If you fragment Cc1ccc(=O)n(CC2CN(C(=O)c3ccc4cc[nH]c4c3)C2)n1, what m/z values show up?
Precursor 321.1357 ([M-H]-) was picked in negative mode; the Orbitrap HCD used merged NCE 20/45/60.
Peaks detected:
41.9982/312 = CNO-;
94.0296/34 = C5H4NO-;
109.0405/36 = C5H5N2O-;
116.0504/31 = C8H6N-;
159.0564/177 = C9H7N2O-;
171.0564/238 = C10H7N2O-;
321.1359/1000 = C18H17N4O2-
